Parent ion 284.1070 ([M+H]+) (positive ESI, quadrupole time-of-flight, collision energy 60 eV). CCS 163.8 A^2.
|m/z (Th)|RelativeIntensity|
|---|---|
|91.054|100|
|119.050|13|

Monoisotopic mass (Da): 283.0991
Candidate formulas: C12H15ClFN5 (-1.0 ppm), C12H17N3O3S (+2.3 ppm), C7H18ClN7OS (+5.4 ppm), C11H20Cl2FN3 (-7.4 ppm), C13H18NO4P (+8.4 ppm); 29 CHNOPSFCl formulas within 10 ppm
What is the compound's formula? C12H17N3O3S
Which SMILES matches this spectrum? C(=O)(c1cccc(C)c1)N1CCN(S(N)(=O)=O)CC1
